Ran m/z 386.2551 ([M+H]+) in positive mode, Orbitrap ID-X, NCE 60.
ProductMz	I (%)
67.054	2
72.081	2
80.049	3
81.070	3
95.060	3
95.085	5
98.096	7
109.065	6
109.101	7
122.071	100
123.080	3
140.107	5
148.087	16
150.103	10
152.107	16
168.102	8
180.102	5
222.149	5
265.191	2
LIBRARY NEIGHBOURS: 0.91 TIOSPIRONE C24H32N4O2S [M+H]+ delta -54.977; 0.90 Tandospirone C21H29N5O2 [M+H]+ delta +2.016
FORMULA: C21H31N5O2
CLASS: Organoheterocyclic compounds > Diazinanes > Piperazines
SMILES: O=C1CC2(CCCC2)CC(=O)N1CCCCN1CCN(c2ncccn2)CC1
NAME: buspirone
